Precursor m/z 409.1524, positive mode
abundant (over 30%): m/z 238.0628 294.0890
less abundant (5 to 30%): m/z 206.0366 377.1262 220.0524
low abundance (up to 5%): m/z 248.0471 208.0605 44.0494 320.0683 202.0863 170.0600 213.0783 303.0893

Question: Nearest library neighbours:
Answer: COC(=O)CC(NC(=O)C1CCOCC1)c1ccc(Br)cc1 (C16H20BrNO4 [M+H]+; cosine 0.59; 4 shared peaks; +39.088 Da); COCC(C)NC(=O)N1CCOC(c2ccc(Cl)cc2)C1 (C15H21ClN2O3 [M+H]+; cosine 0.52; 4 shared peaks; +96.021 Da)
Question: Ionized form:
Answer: [M+H]+
Question: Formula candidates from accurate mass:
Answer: C20H25ClN2O5 (-0.2 ppm), C16H29ClF3O4P (+1.8 ppm), C11H24ClF3N8OS (+4.1 ppm), C18H30ClO6P (-4.2 ppm), C13H21F5N4O5 (+4.7 ppm); 85 CHNOPSFCl formulas within 5 ppm
Question: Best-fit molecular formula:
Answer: C20H25ClN2O5
Question: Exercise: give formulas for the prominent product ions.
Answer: 377.1262 C19H22ClN2O4+, 294.0890 C15H17ClNO3+, 248.0471 C13H11ClNO2+, 238.0628 C12H13ClNO2+, 220.0524 C12H11ClNO+, 208.0605 C10H10NO4+, 206.0366 C11H9ClNO+, 44.0494 C2H6N+
Question: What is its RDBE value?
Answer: 9
Question: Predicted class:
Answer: Hydropyridines
Question: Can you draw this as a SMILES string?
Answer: CCOC(=O)C1=C(COCCN)NC(C)=C(C(=O)OC)C1c1ccccc1Cl
Question: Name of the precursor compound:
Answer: Levamlodipine
Question: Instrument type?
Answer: Orbitrap ID-X
Question: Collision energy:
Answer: NCE 20
